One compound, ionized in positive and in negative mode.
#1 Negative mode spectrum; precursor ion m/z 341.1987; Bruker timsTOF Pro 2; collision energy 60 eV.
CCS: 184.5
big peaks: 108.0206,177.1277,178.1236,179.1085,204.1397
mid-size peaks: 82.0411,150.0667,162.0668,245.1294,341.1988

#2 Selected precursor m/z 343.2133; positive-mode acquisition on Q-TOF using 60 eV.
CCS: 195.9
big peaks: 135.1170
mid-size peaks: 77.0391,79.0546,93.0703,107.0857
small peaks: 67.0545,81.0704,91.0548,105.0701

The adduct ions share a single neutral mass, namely 342.2060 from 341.1987 as [M-H]-; 342.2060 from 343.2133 as [M+H]+.
- Composition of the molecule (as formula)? C19H26N4O2
- Major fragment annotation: from the [M+H]+ precursor, 135.1170 C10H15+; 107.0857 C8H11+; 93.0703 C7H9+; 81.0704 C6H9+; 79.0546 C6H7+
- What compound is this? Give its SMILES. O=C(Nc1cn[nH]c1)C1CCCN1C(=O)C12CC3CC(CC(C3)C1)C2
